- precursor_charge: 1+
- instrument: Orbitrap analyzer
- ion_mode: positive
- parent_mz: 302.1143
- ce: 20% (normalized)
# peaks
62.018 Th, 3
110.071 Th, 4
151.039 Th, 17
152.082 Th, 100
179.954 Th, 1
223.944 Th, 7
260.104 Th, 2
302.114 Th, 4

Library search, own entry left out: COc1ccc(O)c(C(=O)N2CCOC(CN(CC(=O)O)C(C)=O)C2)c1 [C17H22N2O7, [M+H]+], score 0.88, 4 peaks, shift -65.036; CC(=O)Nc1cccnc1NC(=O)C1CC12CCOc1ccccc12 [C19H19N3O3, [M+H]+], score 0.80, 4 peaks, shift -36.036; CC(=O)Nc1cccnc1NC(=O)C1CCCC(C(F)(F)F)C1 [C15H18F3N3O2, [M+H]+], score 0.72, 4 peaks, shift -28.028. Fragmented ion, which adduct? [M+H]+. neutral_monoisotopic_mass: 301.1063. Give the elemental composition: C15H15N3O4. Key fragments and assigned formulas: 151.039 C8H7O3+. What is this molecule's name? 2-{[3-(acetylamino)-2-pyridinyl]oxy}-5-methoxybenzamide. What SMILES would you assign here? COc1ccc(Oc2ncccc2NC(C)=O)c(C(N)=O)c1.
